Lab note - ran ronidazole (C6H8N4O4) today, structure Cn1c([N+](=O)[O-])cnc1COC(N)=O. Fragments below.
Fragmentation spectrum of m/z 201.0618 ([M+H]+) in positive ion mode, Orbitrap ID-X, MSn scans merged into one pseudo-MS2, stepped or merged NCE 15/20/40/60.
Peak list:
41.0260 3
42.0100 11 C2H2O+
42.0338 13
52.0181 3
53.0259 11
54.0337 10
55.0415 77
66.0337 9 C4H4N+
67.0415 11
94.0524 5 C5H6N2+
110.0472 4 C5H6N2O+
140.0451 100 C5H6N3O2+
201.0615 5 C6H9N4O4+
